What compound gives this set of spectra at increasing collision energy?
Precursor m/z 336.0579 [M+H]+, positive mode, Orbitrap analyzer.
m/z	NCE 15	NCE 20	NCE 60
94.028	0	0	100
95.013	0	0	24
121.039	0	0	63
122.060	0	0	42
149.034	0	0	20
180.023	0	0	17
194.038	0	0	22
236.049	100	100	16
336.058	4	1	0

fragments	236.049 C10H10N3O2S+, 194.038 C8H8N3OS+, 180.023 C7H6N3OS+
formula	C13H13N5O2S2
smiles	CCn1c(SCC(=O)Nc2nccs2)nnc1-c1ccco1
name	2-{[4-ethyl-5-(furan-2-yl)-4H-1,2,4-triazol-3-yl]sulfanyl}-N-(1,3-thiazol-2-yl)acetamide
